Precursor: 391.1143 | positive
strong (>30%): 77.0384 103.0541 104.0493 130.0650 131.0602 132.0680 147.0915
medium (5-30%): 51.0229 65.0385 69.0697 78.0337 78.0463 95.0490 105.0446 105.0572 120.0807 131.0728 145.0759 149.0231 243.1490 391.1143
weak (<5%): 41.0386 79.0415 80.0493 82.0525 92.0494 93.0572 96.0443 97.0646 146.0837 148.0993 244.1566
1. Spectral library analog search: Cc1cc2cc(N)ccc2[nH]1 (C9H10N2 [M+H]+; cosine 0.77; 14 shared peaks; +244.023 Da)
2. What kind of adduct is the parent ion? [M+H]+
3. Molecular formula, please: C19H22N2O3S2
4. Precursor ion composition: C19H23N2O3S2+
5. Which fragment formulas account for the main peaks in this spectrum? 147.0915 C9H11N2+; 130.0650 C9H8N+; 104.0493 C7H6N+
6. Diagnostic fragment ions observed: 77.0384 = phenyl
7. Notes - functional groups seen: amide, aniline nitrogen, sulfonamide, benzene ring, thiophene
8. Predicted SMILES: O=C(Nc1ccc2c(c1)CCCN2S(=O)(=O)c1cccs1)C1CCCC1
9. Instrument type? Orbitrap ID-X, MSn scans merged into one pseudo-MS2
10. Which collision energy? stepped or merged NCE 20/30/40/60
